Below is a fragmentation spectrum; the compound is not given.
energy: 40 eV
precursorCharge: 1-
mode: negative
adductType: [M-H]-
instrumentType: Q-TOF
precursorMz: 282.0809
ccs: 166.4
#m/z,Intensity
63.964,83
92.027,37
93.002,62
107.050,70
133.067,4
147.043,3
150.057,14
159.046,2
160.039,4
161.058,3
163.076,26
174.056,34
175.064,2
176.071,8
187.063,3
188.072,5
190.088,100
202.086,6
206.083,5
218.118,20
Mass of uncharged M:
283.0878
PRECURSOR_FORMULA:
C13H16NO4S-
What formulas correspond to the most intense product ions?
190.088 C11H12NO2-, 107.050 C7H7O-, 63.964 O2S-
Composition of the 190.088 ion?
C11H12NO2-
From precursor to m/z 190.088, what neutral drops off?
C2H4O2S
Formula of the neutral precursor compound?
C13H17NO4S
How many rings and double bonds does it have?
6
Which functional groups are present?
amide, methoxy, benzene ring
Structure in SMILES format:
COc1cccc(C(=O)NC2CCS(=O)(=O)C2C)c1
